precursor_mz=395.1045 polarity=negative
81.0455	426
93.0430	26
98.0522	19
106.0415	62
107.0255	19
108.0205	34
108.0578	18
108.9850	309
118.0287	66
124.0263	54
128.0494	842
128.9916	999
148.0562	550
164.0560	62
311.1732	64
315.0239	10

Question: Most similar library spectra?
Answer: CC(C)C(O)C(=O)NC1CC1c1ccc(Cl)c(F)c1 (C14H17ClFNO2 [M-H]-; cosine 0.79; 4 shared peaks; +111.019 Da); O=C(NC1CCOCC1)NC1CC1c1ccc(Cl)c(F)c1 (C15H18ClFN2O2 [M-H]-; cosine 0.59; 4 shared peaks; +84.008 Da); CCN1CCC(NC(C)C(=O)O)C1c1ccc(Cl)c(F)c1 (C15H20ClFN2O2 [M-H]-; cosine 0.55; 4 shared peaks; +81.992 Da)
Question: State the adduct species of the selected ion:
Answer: [M+HCOO]-
Question: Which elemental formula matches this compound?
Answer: C15H16ClFN6O
Question: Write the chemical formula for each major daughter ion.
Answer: 164.0560 C6H6N5O-, 148.0562 C9H7FN-, 128.9916 C6H3ClF-, 128.0494 C9H6N-, 124.0263 C3H2N5O-, 108.9850 C6H2Cl-, 106.0415 C5H4N3-, 81.0455 C4H5N2-
Question: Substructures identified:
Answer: urea, benzene ring, aryl fluoride, aryl chloride
Question: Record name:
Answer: 3-[(1R,2S)-2-(4-chloro-3-fluorophenyl)cyclopropyl]-1-[(1-cyclopropyl-1H-1,2,3,4-tetrazol-5-yl)methyl]urea
Question: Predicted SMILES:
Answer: c1(F)cc(C2CC2NC(=O)NCc2nnnn2C2CC2)ccc1Cl
Question: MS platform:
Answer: Bruker timsTOF Pro 2
Question: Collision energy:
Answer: 60 eV
Question: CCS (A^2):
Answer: 192.6
